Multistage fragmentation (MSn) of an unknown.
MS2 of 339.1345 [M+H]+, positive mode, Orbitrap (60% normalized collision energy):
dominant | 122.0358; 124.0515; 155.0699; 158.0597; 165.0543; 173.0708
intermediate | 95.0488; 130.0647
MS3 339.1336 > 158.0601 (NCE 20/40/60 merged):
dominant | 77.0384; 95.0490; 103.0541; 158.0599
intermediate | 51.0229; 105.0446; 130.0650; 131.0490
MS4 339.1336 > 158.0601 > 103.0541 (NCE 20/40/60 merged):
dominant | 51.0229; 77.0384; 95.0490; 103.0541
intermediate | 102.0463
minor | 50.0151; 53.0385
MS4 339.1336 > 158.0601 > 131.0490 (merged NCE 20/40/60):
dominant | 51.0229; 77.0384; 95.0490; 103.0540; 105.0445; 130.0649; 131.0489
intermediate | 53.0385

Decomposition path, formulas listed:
C19H19N2O4+ -(C9H11NO3)-> C10H8NO+ -(C2HNO)-> C8H7+
C19H19N2O4+ -(C9H11NO3)-> C10H8NO+ -(CHN)-> C9H7O+
What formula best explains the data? C19H18N2O4
2D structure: COc1cc(OC)cc(C(=O)NCc2ccc(-c3ccoc3)nc2)c1
